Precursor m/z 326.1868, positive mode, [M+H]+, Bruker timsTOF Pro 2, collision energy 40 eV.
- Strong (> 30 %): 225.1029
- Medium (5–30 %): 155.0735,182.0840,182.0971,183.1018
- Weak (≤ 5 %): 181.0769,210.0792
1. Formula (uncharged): C19H23N3O2
2. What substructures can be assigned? alcohol, urea, benzene ring, pyridine
3. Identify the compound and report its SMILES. C1CC1N(CCO)C(=O)NC(C)c1ccc(-c2ccncc2)cc1
4. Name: 3-cyclopropyl-3-(2-hydroxyethyl)-1-{1-[4-(pyridin-4-yl)phenyl]ethyl}urea
